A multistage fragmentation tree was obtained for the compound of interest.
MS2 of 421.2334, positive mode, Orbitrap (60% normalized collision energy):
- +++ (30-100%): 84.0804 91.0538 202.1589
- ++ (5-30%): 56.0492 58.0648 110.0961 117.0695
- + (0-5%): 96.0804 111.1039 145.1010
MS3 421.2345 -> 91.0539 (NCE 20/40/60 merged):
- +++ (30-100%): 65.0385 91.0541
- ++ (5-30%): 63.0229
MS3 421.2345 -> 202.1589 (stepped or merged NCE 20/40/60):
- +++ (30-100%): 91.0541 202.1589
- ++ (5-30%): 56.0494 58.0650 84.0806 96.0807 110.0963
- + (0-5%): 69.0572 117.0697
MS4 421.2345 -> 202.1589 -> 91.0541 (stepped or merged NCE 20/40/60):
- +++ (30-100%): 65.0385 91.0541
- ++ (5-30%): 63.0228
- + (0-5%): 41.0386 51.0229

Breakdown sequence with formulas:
C23H29N6O2+ -(C16H22N6O2)-> C7H7+
C23H29N6O2+ -(C9H9N5O2)-> C14H20N+ -(C7H13N)-> C7H7+
adduct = [M+H]+
formula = C23H28N6O2
smiles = Cc1cn2c3c(=O)[nH]c(=O)n(C)c3nc2n1CCN1CCC(Cc2ccccc2)CC1
